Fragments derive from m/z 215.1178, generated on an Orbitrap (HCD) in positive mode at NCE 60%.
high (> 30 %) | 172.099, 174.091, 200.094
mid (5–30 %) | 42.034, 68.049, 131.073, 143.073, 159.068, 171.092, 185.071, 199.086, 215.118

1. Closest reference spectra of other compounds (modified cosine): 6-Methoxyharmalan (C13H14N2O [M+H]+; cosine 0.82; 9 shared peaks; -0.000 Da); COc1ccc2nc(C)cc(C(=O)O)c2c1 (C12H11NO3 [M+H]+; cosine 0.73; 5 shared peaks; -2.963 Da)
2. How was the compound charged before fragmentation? [M+H]+
3. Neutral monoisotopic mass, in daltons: 214.1106
4. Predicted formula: C13H14N2O
5. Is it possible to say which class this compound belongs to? Harmala alkaloids
6. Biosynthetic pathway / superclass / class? Alkaloids / Tryptophan alkaloids / Carboline alkaloids
7. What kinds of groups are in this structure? methoxy; benzene ring; indole
8. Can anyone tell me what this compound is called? harmaline
9. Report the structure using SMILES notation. c12[nH]c3cc(OC)ccc3c1CCN=C2C
